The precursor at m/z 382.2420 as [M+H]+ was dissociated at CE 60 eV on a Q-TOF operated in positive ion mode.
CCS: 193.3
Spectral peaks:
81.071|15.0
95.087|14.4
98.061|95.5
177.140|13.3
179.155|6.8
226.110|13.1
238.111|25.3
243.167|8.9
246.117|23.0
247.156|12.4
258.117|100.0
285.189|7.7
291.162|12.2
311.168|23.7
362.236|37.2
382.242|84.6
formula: C19H29F2N5O
smiles: C1CCN(C(=O)c2nnc(N3CCC4(CCCCC4)CC3)n2CC(F)F)C1
